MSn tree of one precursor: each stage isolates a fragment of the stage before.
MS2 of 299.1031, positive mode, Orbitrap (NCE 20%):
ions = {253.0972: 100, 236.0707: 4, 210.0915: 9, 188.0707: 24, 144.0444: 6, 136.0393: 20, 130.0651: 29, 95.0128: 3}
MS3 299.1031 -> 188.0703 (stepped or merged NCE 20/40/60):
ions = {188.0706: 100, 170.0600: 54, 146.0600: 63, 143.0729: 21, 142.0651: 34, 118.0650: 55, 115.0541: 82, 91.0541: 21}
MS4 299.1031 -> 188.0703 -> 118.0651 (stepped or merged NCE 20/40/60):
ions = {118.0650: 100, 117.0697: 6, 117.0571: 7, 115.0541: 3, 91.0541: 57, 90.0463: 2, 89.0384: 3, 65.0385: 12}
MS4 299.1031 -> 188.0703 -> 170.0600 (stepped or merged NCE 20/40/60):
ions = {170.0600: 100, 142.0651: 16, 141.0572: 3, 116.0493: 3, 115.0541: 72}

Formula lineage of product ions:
C16H15N2O4+ -(C5H5NO2)-> C11H10NO2+ -(C3H2O2)-> C8H8N+
C16H15N2O4+ -(C5H5NO2)-> C11H10NO2+ -(H2O)-> C11H8NO+
Q: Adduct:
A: [M+H]+
Q: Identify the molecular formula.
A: C16H14N2O4
Q: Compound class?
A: Carboxylic acids and derivatives / Amino acids, peptides, and analogues
Q: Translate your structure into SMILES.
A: O=C(NC(Cc1c[nH]c2ccccc12)C(=O)O)c1ccco1
